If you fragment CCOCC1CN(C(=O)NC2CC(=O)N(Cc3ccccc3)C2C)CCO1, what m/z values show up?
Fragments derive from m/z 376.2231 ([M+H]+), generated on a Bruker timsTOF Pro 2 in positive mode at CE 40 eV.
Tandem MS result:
Tall, >30%	91.055 [C7H7+], 188.107 [C12H14NO+]
Medium, 5-30%	110.060 [C6H8NO+], 146.118 [C7H16NO2+], 100.076 [C5H10NO+]
Short, <5%	88.040 [C3H6NO2+], 82.066 [C5H8N+], 74.061 [C3H8NO+], 128.071 [C6H10NO2+], 227.139 [C11H19N2O3+]
